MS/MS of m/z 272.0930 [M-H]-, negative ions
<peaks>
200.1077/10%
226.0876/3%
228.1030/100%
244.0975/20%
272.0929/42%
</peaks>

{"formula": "C15H15NO4", "fragments": "244.0975 C14H14NO3-, 228.1030 C14H14NO2-, 200.1077 C13H14NO-", "smiles": "O=C(O)C1CCCCN1C(=O)c1coc2ccccc12", "instrument": "Bruker timsTOF Pro 2", "collision_energy": "20 eV", "ccs": "164.5"}
